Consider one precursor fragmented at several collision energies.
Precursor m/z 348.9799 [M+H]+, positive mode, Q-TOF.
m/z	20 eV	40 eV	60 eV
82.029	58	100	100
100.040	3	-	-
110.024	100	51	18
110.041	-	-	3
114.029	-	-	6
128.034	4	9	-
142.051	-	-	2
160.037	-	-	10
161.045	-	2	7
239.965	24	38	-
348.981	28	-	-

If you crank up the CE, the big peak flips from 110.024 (C5H4NO2+) to 82.029 (C4H4NO+).
1. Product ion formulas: 160.037 C7H5F3N+; 110.024 C5H4NO2+; 82.029 C4H4NO+
2. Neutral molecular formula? C12H8BrF3N2O2
3. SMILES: O=C(Cc1ccon1)Nc1cc(C(F)(F)F)ccc1Br
4. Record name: N-[2-bromo-5-(trifluoromethyl)phenyl]-2-(1,2-oxazol-3-yl)acetamide
